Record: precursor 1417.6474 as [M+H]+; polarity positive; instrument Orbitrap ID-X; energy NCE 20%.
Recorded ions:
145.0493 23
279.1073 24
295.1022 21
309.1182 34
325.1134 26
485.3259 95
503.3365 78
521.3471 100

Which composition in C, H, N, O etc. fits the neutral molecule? C64H104O34. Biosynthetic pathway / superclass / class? Terpenoids > Triterpenoids > Oleanane triterpenoids. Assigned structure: CC1OC(OC2C(OC(=O)C34CCC(C)(C)CC3C3=CCC5C6(C)CC(O)C(OC7OC(COC8OC(COC9OC(CO)C(O)C(O)C9O)C(O)C(O)C8O)C(O)C(O)C7O)C(CO)(CO)C6CCC5(C)C3(C)CC4O)OCC(O)C2O)C(O)C(O)C1OC1OCC(O)C(O)C1O. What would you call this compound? Deapi-platycoside E. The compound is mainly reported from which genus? Platycodon.
